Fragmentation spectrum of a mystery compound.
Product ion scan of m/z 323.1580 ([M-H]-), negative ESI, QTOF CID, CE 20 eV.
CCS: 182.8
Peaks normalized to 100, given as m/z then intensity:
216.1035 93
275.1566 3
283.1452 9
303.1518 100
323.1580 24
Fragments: 303.1518 C17H20FN2O2-, 283.1452 C17H19N2O2-, 216.1035 C13H14NO2-
Formula: C17H22F2N2O2
Rdbe: 7
Groups: amide, benzene ring
Smiles: CC(C)(C)c1ccc(C(=O)NCC(=O)N2CCC2C(F)F)cc1
